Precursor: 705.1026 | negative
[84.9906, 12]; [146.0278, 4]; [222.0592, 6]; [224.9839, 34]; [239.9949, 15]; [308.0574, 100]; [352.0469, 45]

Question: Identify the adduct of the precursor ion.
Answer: [2M-H]-
Question: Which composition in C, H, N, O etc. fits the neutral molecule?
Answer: C13H14F3NO5S
Question: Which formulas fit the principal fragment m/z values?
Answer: 308.0574 C12H13F3NO3S-; 224.9839 C7H4F3O3S-; 222.0592 C11H12NO2S-; 146.0278 C5H8NO2S-; 84.9906 CF3O-
Question: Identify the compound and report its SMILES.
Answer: O=C(O)C1CCN(S(=O)(=O)c2cccc(OC(F)(F)F)c2)CC1
Question: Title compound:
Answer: 1-[3-(trifluoromethoxy)benzenesulfonyl]piperidine-4-carboxylic acid
Question: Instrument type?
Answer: Bruker timsTOF Pro 2
Question: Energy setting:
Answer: 60 eV
Question: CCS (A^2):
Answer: 235.2
